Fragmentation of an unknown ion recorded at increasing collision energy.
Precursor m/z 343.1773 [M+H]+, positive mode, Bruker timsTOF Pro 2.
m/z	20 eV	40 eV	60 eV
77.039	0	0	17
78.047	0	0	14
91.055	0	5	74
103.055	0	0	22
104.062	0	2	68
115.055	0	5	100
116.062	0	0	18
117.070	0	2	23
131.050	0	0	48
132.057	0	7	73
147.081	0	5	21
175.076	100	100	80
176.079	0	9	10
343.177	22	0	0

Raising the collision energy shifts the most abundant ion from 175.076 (C11H11O2+) to 115.055 (C9H7+).
fragments: 175.076 C11H11O2+, 147.081 C10H11O+, 132.057 C7H6N3+, 131.050 C9H7O+, 117.070 C9H9+, 115.055 C9H7+, 104.062 C8H8+, 103.055 C8H7+
formula: C18H22N4O3
smiles: COc1ccc(C(=O)N2CC(OC)CC2c2ncn[nH]2)cc1C1CC1
